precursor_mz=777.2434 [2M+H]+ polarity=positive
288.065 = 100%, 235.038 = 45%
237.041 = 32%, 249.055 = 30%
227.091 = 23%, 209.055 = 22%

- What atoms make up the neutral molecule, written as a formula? C16H17ClN8O2
- functional_groups: amide; benzene ring; aryl chloride
- Predicted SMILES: Cc1nc(-c2ccc(NC(=O)c3cn(CC(=O)N(C)C)nn3)cc2Cl)n[nH]1
- Which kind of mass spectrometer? Bruker timsTOF Pro 2
- Collision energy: 60 eV
- Collision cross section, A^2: 213.3
